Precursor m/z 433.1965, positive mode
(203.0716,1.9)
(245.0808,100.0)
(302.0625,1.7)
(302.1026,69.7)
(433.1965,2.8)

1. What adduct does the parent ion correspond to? [M+H]+
2. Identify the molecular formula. C22H28N2O7
3. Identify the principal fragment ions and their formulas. 302.1026 C16H16NO5+, 245.0808 C14H13O4+
4. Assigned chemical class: Organic acids and derivatives > Carboxylic acids and derivatives
5. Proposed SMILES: Cc1c(CCC(=O)NCC(=O)NC(CC(C)C)C(=O)O)c(=O)oc2c(C)c(O)ccc12
6. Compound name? EiM07-28458
7. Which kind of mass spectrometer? Orbitrap ID-X
8. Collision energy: NCE 15%
